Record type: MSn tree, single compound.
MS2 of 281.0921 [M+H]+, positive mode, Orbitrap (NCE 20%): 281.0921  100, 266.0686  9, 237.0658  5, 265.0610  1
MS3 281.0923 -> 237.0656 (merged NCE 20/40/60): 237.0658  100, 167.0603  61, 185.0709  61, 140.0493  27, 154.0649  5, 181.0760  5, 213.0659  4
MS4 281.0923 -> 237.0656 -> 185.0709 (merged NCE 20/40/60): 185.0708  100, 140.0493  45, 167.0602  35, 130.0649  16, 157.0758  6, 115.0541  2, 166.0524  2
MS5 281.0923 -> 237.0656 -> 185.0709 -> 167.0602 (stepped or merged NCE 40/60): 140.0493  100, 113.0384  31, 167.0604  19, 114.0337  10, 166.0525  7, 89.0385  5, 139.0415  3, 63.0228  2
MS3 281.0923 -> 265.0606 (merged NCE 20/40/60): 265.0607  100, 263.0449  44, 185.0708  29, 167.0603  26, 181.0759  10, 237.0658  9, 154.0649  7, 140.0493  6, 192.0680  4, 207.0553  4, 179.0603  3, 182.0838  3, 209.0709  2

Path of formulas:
C16H13N2O3+ -(C2H4O)-> C14H9N2O2+ -(C3O)-> C11H9N2O+ -(H2O)-> C11H7N2+
C16H13N2O3+ -(CH4)-> C15H9N2O3+
formula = C16H12N2O3
np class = Alkaloids > Tryptophan alkaloids
smiles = COc1c(OC)c2nccc3c4ccccc4n(c1=O)c23
name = 4,5-DIMETHOXYCANTHIN-6-ONE
